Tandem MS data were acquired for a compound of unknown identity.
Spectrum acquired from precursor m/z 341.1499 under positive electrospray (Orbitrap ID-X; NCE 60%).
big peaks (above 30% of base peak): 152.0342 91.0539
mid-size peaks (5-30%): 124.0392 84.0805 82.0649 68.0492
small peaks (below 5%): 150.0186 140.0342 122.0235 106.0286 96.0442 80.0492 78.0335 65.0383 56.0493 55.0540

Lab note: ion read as [M+H]+, so M = 341.1499 - 1.0073 = 340.1426 Da.
5 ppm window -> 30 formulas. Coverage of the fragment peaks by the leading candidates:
C19H20N2O4 +0.9 ppm, 100%
C14H23F3N2O2S -1.8 ppm, 98%
C16H21FN2O5 -2.4 ppm, 100%
C14H21ClN6O2 +3.4 ppm, 100%
C13H21N6O3P +4.0 ppm, 100%
Tie-break: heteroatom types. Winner C19H20N2O4 (+0.9 ppm, RDBE 11); runner-up C16H21FN2O5 needs more element kinds.
Product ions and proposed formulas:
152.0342 C7H6NO3+, loss of C12H15NO
124.0392 C6H6NO2+, loss of C13H15NO2
91.0539 C7H7+, loss of C12H14N2O4; benzyl/tropylium
84.0805 C5H10N+, loss of C14H11NO4
82.0649 C5H8N+, loss of C14H13NO4
80.0492 C5H6N+, loss of C14H15NO4
68.0492 C4H6N+, loss of C15H15NO4
Cleaved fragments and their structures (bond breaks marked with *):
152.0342 *C(=O)c1cncc(C(=O)O)c1
124.0392 *c1cncc(C(=O)O)c1
91.0539 *Cc1ccccc1
84.0805 *CC1CCN(*)C1
Final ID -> c1ncc(C(=O)N2CCC(COCc3ccccc3)C2)cc1C(=O)O | C19H20N2O4
